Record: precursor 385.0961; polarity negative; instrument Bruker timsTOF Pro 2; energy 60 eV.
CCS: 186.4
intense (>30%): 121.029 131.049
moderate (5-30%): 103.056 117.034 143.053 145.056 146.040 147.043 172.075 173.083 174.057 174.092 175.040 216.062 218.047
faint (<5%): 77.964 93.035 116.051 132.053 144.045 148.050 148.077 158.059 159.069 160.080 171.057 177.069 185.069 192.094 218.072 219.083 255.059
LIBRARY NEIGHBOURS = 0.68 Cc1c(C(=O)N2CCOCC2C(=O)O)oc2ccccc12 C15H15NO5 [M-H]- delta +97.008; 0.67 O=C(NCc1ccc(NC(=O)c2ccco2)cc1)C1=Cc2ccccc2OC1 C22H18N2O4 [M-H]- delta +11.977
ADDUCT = [M-H]-
FORMULA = C20H19ClN2O4
FRAGMENTS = 131.049 C9H7O-; 121.029 C7H5O2-; 103.056 C8H7-
RDBE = 12
SMILES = O=C(O)c1ccc(CCC(=O)N2CCNC(=O)C2c2ccccc2Cl)cc1
NAME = 4-{3-[2-(2-chlorophenyl)-3-oxopiperazin-1-yl]-3-oxopropyl}benzoic acid
